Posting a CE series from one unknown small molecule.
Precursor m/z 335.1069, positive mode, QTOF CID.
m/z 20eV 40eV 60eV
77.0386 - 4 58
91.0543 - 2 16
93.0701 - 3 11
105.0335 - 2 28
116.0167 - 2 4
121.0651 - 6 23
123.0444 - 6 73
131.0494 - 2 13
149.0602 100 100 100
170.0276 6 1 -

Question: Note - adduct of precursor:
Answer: [M+H]+
Question: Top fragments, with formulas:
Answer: 149.0602 C9H9O2+; 131.0494 C9H7O+; 123.0444 C7H7O2+; 121.0651 C8H9O+; 105.0335 C7H5O+; 93.0701 C7H9+; 91.0543 C7H7+; 77.0386 C6H5+
Question: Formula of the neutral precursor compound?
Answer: C16H18N2O4S
Question: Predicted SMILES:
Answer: Cc1csc(=O)n1CCC(=O)NCc1ccc2c(c1)OCCO2
Question: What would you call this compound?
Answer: N-[(2,3-dihydro-1,4-benzodioxin-6-yl)methyl]-3-(4-methyl-2-oxo-2,3-dihydro-1,3-thiazol-3-yl)propanamide
